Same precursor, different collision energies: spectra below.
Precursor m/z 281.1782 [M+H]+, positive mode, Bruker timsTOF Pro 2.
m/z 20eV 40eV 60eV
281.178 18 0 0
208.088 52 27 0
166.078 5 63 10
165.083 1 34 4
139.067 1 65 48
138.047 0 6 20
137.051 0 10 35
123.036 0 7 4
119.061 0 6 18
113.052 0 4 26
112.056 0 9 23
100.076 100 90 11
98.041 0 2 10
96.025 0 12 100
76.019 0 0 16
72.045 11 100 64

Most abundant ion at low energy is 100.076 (C5H10NO+); at high energy it is 96.025 (C5H3FN+).
Formula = C14H21FN4O
Smiles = CCN(CC)C(=O)N1CCN(c2ncccc2F)CC1
